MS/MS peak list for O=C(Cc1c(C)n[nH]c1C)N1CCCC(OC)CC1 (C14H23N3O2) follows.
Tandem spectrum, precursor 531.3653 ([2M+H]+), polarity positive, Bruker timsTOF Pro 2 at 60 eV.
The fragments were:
strong (>30%): 109.076 [C6H9N2+] 98.097 [C6H12N+] 137.071 [C7H9N2O+] 266.186 [C14H24N3O2+] 130.123 [C7H16NO+] 234.161 [C13H20N3O+]
weak (<5%): 81.070 [C6H9+]
